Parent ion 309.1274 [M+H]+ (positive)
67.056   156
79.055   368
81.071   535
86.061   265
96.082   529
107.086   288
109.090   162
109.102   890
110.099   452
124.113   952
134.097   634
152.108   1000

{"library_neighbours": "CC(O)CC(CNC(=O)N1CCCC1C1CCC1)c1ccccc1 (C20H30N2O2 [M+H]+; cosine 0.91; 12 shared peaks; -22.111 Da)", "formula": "C15H20N2O3S", "rdbe": "7", "smiles": "COC(=O)c1csc(NC(=O)N2CCCC2C2CCC2)c1", "instrument": "Bruker timsTOF Pro 2", "collision_energy": "40 eV", "ccs": "176.7"}
